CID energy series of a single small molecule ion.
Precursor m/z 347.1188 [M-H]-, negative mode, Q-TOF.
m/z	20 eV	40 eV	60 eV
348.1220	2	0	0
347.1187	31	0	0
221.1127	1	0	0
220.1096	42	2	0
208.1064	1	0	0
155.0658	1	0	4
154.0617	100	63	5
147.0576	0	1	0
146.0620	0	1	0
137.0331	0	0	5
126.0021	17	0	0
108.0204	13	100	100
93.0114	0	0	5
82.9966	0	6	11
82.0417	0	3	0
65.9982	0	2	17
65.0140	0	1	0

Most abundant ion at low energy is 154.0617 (C6H8N3O2-); at high energy it is 108.0204 (C4H2N3O-).
Peak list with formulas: 220.1096 C11H14N3O2-; 154.0617 C6H8N3O2-; 126.0021 C5H4NOS-; 108.0204 C4H2N3O-; 82.9966 C4H3S-
Based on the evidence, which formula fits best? C16H20N4O3S
Which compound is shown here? ethyl 3-imino-2-[1-(thiophene-2-carbonyl)piperidin-4-yl]-2,3-dihydro-1H-pyrazole-4-carboxylate
Which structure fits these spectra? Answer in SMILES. CCOC(=O)c1c[nH]n(C2CCN(C(=O)c3cccs3)CC2)c1=N
